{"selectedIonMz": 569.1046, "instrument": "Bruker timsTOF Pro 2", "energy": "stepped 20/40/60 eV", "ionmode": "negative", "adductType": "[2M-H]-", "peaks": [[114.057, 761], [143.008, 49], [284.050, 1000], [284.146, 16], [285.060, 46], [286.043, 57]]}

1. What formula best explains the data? C13H13ClFNO3
2. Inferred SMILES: C1(NC(=O)Cc2ccc(F)cc2Cl)CC(C(=O)O)C1
